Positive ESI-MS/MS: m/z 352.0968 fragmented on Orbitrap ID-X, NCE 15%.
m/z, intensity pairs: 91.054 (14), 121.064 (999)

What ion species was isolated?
[M+H]+
Provide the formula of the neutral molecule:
C15H17N3O5S
SMILES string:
COc1ccccc1CN(C1CC1)S(=O)(=O)c1[nH]ncc1C(=O)O
